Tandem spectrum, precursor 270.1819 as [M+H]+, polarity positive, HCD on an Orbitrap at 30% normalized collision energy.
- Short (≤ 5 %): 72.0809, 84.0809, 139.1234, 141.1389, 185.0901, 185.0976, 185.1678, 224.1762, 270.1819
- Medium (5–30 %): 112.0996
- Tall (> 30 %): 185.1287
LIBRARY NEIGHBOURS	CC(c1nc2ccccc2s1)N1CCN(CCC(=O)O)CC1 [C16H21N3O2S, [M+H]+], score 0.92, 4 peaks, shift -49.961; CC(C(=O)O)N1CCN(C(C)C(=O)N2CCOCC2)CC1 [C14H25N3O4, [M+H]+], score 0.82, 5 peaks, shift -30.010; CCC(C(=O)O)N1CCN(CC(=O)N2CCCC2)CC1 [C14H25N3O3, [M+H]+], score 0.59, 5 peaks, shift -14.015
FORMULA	C13H23N3O3
FRAGMENTS	185.1287 C9H17N2O2+; 112.0996 C6H12N2+; 84.0809 C5H10N+
SMILES	OC(=O)C(C)N1CCN(C(C)C(=O)NC2CC2)CC1
